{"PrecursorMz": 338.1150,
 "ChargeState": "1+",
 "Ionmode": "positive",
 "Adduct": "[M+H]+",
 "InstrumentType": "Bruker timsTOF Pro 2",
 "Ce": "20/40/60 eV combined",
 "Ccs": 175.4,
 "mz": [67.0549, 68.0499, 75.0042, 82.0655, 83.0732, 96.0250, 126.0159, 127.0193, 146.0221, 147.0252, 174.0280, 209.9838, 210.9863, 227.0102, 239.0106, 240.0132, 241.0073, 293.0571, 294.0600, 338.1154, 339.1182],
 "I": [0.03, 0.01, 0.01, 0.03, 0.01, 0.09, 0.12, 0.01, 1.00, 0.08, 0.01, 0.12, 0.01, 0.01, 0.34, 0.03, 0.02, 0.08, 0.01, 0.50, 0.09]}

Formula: C13H18F3N3O2S
Which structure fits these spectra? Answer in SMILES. CN(C)C(CNS(=O)(=O)c1ccc(C(F)(F)F)nc1)C1CC1
